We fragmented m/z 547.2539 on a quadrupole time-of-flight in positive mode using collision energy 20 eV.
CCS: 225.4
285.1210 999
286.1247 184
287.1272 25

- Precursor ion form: [2M+Na]+
- What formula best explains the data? C14H18N2O3
- Exercise: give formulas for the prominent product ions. 285.1210 C14H18N2NaO3+
